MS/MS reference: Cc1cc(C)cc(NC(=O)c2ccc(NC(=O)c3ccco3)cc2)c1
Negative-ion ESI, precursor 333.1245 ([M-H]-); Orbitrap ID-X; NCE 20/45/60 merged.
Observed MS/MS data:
41.003 [3]  41.998 [5](CNO-)  49.008 [3](C4H-)  67.018 [19](C4H3O-)  92.050 [36](C6H6N-)  118.029 [11](C7H4NO-)  146.061 [3](C9H8NO-)  222.092 [3](C15H12NO-)  239.118 [2](C15H15N2O-)  265.097 [57](C16H13N2O2-)  333.124 [100](C20H17N2O3-)
